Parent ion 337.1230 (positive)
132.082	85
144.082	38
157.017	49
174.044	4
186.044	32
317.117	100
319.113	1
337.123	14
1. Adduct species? [M+H]+
2. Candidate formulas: C16H18ClFN4O (+1.2 ppm), C9H12F4N10 (-7.5 ppm), C8H19ClF2N6O4 (+9.8 ppm); 76 CHNOPSFCl formulas within 10 ppm
3. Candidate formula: C16H18ClFN4O
4. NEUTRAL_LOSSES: FH (hydrogen fluoride) to 317.117
5. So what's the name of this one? 3-[1-(4-chloro-1,5-dimethyl-1H-pyrazole-3-carbonyl)-4-fluoropiperidin-4-yl]pyridine
6. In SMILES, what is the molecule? Cc1c(Cl)c(C(=O)N2CCC(F)(c3cccnc3)CC2)nn1C
7. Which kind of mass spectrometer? Bruker timsTOF Pro 2
8. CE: 20 eV
9. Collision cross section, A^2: 177.0
